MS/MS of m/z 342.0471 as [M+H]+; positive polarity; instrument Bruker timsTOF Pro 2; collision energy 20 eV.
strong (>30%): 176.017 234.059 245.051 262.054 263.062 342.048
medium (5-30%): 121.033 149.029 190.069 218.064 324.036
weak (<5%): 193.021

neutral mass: 341.0392
precursor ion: C14H16NO5S2+
formula: C14H15NO5S2
rdbe: 8
smiles: CC(C)(C(=O)Nc1ccc2sc(C(=O)O)cc2c1)S(C)(=O)=O
